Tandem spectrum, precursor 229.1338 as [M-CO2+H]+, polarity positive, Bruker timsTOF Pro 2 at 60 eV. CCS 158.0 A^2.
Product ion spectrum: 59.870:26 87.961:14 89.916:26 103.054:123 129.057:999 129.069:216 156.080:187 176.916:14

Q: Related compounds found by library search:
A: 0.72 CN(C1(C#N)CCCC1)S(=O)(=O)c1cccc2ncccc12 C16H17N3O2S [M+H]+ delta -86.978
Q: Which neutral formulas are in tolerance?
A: C15H16N2O3 (+1.0 ppm), C9H22Cl2N4O (-2.6 ppm), C11H20F3O2P (+3.9 ppm), C8H13FN8O2 (+6.6 ppm), C15H16F4 (-9.0 ppm); 29 CHNOPSFCl formulas within 10 ppm
Q: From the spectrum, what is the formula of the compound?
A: C15H16N2O3
Q: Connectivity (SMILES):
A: CC(C)C(NC(=O)c1ccc2ncccc2c1)C(=O)O
Q: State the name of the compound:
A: 3-methyl-2-[(quinolin-6-yl)formamido]butanoic acid
